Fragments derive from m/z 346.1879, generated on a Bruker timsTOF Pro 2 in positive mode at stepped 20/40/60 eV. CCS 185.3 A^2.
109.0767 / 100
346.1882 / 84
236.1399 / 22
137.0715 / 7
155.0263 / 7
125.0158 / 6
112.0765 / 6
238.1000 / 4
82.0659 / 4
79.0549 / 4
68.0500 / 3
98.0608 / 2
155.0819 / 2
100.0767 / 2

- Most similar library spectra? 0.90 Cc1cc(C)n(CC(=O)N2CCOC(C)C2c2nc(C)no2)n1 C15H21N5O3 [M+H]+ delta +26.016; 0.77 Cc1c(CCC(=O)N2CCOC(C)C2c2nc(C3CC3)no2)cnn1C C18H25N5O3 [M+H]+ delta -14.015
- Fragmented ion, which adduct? [M+H]+
- Neutral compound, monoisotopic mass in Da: 345.1801
- Possible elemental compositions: C17H23N5O3 (+1.5 ppm), C13H28FNO8 (+2.1 ppm), C12H29F2N5S2 (-7.6 ppm); 37 CHNOPSFCl formulas within 10 ppm
- Which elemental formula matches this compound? C17H23N5O3
- Degree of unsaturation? 9
- Structure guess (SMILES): Cc1cc(C)n(CC(=O)N2CCOC(C)C2c2nc(C3CC3)no2)n1
